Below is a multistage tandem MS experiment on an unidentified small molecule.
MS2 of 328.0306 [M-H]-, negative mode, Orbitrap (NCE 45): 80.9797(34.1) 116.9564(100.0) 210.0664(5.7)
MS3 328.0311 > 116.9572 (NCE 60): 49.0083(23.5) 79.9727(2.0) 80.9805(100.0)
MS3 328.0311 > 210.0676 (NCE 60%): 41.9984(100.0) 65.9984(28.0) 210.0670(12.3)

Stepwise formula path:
C16H11ClN3OS- -(C12H9N3O)-> C4H2ClS-
C16H11ClN3OS- -(C4H3ClS)-> C12H8N3O-
1. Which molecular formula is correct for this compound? C16H12ClN3OS
2. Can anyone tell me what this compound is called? 5-chloro-N-[2-(4-methylphenyl)pyrimidin-5-yl]thiophene-2-carboxamide
3. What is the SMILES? Cc1ccc(-c2ncc(NC(=O)c3ccc(Cl)s3)cn2)cc1
